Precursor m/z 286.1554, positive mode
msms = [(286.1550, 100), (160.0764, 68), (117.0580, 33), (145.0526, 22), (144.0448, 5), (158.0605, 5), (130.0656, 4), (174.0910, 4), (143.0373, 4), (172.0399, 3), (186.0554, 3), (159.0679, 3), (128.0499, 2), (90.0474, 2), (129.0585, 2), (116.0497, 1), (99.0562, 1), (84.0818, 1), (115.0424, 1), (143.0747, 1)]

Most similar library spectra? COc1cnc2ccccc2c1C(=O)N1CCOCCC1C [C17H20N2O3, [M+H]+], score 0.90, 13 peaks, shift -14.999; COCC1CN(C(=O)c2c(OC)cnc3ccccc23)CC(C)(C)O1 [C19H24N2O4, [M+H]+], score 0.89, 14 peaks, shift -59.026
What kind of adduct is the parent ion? [M+H]+
Formulas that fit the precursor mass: C16H19N3O2 (+1.4 ppm), C11H20ClN7 (+4.4 ppm), C14H24NO3P (-4.4 ppm), C11H25FNO4P (-8.4 ppm); 22 CHNOPSFCl formulas within 10 ppm
Anyone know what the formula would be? C16H19N3O2
Top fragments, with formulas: 160.0764 C10H10NO+, 158.0605 C10H8NO+, 145.0526 C9H7NO+, 144.0448 C9H6NO+, 117.0580 C8H7N+
Total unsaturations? 9
Structural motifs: amide, methoxy, primary amine, benzene ring, pyridine, piperidine
Enter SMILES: COc1cnc2ccccc2c1C(=O)N1CCC(N)CC1
Instrument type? Bruker timsTOF Pro 2
CE: 20/40/60 eV combined
CCS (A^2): 167.4
